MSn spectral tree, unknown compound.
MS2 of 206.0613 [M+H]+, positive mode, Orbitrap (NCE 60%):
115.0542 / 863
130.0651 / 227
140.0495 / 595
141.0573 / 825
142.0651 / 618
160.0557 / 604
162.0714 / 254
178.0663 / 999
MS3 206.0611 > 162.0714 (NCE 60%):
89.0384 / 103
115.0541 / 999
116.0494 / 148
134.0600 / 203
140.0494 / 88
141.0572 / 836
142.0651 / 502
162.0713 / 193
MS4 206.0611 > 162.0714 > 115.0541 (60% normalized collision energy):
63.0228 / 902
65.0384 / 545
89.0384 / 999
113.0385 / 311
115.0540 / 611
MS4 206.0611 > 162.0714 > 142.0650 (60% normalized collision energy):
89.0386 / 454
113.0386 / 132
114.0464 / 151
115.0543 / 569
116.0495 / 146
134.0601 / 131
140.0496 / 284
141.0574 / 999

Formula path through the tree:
C11H9FNO2+ -(CO2)-> C10H9FN+ -(CH2FN)-> C9H7+
C11H9FNO2+ -(CO2)-> C10H9FN+ -(FH)-> C10H8N+
{"formula": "C11H8FNO2", "smiles": "Cc1cc(F)c2ncc(C(=O)O)cc2c1"}
